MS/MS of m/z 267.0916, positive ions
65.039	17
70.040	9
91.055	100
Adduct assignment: [M+H]+. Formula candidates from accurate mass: C11H14N4O2S (+2.2 ppm), C9H16FN2O4P (+4.3 ppm), C6H15ClN8S (+5.4 ppm), C12H15N2O3P (+8.6 ppm); 24 CHNOPSFCl formulas within 10 ppm. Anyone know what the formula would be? C11H14N4O2S. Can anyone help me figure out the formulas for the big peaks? 91.055 C7H7+; 70.040 C2H4N3+. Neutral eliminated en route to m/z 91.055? C4H8N4O2S. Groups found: sulfonamide; benzene ring. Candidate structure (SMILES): S(=O)(=O)(NCCn1cncn1)c1ccc(C)cc1. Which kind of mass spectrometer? Bruker timsTOF Pro 2. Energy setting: 60 eV. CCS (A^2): 159.2.
